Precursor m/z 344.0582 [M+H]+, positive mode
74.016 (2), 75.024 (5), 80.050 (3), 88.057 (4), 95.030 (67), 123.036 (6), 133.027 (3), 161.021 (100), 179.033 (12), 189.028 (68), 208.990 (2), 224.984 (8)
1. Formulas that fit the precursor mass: C17H13NO5S (-1.5 ppm), C12H13F4NO4S (+2.3 ppm), C13H14F5NS2 (+6.2 ppm), C7H16F3N3O5S2 (+7.5 ppm), C15H10FN5O2S (-8.7 ppm); 102 CHNOPSFCl formulas within 10 ppm
2. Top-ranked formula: C12H13F4NO4S
3. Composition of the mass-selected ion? C12H14F4NO4S+
4. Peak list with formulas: 123.036 C3H9NO2S+; 88.057 C4H7FN+
5. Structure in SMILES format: O=S(=O)(c1cccc(OC(F)(F)F)c1)N1CC(F)CC1CO
6. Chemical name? [(2S,4S)-4-fluoro-1-[3-(trifluoromethoxy)benzenesulfonyl]pyrrolidin-2-yl]methanol
7. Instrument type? Bruker timsTOF Pro 2
8. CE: 40 eV
9. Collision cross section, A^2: 164.2
